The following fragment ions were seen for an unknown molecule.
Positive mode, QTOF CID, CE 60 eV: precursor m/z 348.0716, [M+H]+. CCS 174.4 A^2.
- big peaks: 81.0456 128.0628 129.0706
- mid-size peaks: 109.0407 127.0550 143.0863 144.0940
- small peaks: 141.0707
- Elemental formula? C16H18BrN3O
- Structure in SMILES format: Cc1cc(C2CCCN2C(=O)Cc2ccn[nH]2)ccc1Br
